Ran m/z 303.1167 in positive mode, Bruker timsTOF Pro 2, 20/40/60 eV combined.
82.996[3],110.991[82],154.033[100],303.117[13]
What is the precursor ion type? [M+H]+. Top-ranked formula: C16H18N2O2S. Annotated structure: COc1ccc(C2CNCCN2C(=O)c2cccs2)cc1.
